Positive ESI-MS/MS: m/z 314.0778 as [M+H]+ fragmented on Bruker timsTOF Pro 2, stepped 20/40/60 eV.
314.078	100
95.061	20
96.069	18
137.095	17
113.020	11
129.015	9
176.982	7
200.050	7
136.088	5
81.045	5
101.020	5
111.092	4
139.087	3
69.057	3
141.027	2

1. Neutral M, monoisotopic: 313.0697
2. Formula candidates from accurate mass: C16H15N3S2 (-0.7 ppm), C14H17FNO2PS (+1.1 ppm), C8H8F5N7O (-1.7 ppm), C13H13F2N3O2S (+2.8 ppm), C8H11F4N7S (-8.8 ppm); 58 CHNOPSFCl formulas within 10 ppm
3. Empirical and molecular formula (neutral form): C13H13F2N3O2S
4. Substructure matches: sulfonamide, benzene ring, pyrimidine, aryl fluoride
5. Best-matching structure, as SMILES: CCc1cc(NS(=O)(=O)c2ccc(F)cc2F)nc(C)n1
6. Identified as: N-(6-ethyl-2-methylpyrimidin-4-yl)-2,4-difluorobenzene-1-sulfonamide
